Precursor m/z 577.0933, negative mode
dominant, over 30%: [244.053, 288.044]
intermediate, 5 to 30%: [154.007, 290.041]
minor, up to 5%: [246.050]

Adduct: [2M-H]-
Formula: C15H12ClNO3
Fragments: 288.044 C15H11ClNO3-, 244.053 C14H11ClNO-, 154.007 C7H5ClNO-
Rdbe: 10
Smiles: O=C(O)c1cccc(CNC(=O)c2ccc(Cl)cc2)c1
Instrument: Bruker timsTOF Pro 2
Collision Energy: 40 eV
Ccs: 234.2
